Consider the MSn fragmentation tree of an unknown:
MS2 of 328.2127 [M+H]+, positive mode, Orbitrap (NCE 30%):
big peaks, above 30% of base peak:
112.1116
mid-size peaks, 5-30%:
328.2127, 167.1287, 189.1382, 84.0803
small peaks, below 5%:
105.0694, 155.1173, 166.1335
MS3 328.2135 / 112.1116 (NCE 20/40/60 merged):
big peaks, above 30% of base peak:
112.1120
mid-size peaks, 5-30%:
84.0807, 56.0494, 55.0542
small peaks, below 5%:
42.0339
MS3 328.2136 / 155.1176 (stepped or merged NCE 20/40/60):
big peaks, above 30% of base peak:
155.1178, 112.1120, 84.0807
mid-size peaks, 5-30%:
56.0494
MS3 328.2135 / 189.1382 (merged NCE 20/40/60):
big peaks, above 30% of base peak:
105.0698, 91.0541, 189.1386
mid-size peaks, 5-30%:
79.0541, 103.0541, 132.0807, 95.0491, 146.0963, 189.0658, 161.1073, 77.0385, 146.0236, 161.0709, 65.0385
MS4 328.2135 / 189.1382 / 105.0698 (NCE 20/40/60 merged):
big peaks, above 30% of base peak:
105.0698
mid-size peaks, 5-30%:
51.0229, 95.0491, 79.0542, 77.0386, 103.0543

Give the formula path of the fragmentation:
C18H26N5O+, minus C11H12N4O gives C7H14N+
C18H26N5O+, minus C10H11N3 gives C8H15N2O+
- Which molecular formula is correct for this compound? C18H25N5O
- Connectivity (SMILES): CCN1CCCC(NC(=O)c2cn(CCc3ccccc3)nn2)C1
